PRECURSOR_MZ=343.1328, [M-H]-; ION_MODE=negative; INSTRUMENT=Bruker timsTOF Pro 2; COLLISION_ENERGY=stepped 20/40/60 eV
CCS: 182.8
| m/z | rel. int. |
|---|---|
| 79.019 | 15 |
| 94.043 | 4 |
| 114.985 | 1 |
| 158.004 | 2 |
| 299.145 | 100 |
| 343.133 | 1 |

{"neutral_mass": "344.1406", "neutral_losses": "CO2 (carbon dioxide) to 299.145", "formula": "C15H24N2O5S", "rdbe": "5", "smiles": "Cc1oc(C)c(S(=O)(=O)N(C)CC2CCN(C)CC2)c1C(=O)O"}
